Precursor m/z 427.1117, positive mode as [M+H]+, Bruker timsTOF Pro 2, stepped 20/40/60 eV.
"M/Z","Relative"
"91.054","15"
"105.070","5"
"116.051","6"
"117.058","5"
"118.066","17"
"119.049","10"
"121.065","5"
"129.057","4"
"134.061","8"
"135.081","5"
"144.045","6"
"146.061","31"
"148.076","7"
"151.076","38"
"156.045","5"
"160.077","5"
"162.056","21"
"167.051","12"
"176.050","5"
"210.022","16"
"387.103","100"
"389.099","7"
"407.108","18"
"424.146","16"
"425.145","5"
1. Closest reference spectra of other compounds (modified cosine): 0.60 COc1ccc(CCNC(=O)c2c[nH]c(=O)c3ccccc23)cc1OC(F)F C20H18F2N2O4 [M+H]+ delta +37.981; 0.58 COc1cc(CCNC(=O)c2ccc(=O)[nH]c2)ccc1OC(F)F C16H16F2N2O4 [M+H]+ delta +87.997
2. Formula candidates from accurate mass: C25H16ClFN4 (-0.8 ppm), C21H17F2N4O2P (-3.0 ppm), C19H20F2N2O5S (-3.9 ppm); 274 CHNOPSFCl formulas within 10 ppm
3. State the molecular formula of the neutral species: C19H20F2N2O5S
4. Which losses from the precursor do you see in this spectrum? FH (hydrogen fluoride) to 407.108
5. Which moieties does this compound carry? lactam; methoxy; sulfonamide; benzene ring
6. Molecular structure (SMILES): COc1cc(CCNS(=O)(=O)c2ccc3c(c2)CCC(=O)N3)ccc1OC(F)F
